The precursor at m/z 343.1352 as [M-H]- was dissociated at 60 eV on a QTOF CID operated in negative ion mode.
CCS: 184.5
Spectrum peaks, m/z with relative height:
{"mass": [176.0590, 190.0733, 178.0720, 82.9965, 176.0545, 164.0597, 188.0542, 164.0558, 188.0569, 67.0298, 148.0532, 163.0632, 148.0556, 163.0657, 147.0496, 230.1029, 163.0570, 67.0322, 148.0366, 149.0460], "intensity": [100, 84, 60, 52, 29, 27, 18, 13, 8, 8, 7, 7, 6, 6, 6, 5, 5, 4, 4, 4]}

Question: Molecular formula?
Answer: C16H20N6OS
Question: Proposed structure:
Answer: c1ccc(CN2CCCN(c3nc4c(cnn4C)c(=O)[nH]3)CC2)s1
